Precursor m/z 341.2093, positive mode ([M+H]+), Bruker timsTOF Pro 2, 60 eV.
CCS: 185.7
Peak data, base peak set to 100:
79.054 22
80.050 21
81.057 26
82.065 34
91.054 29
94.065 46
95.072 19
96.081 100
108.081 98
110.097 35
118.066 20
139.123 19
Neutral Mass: 340.2012
Formula: C18H24N6O
Smiles: Cc1ccc(-c2nnn(CC(=O)N3CC4CN(C)CC4(C)C3)n2)cc1
